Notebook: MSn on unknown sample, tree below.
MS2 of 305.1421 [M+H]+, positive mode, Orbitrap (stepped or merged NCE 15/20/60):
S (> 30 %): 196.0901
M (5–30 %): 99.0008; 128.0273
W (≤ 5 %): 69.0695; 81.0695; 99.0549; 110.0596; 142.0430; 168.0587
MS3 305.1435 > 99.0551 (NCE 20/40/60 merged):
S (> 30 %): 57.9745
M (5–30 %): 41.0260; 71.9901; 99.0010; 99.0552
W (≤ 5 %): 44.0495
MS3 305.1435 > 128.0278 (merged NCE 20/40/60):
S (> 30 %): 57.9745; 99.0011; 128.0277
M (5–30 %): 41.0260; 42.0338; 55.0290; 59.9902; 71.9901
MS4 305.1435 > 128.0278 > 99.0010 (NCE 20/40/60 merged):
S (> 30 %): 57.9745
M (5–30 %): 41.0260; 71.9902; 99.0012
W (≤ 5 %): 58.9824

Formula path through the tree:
C15H21N4OS+ -(C11H15NO)-> C4H6N3S+ -(CH3N)-> C3H3N2S+
Molecular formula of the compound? C15H20N4OS. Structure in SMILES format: n1nc(C)sc1N1CCC(COc2ccnc(C)c2)CC1.
